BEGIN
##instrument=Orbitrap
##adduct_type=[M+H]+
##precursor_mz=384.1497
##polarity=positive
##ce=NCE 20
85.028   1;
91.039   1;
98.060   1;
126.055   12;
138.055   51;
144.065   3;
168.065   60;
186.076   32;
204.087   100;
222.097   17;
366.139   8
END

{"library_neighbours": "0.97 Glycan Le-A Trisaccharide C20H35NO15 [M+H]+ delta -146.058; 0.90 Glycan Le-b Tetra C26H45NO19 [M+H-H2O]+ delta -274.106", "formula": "C14H25NO11", "fragments": "366.139 C14H24NO10+, 222.097 C8H16NO6+, 204.087 C8H14NO5+, 186.076 C8H12NO4+, 168.065 C8H10NO3+, 138.055 C7H8NO2+, 126.055 C6H8NO2+", "diagnostic_ions": "204.087 = HexNAc oxonium", "smiles": "O=C(C)NC1C(O)OC(CO)C(OC2OC(CO)C(O)C(O)C2O)C1O", "name": "N-acetyllactosamine"}
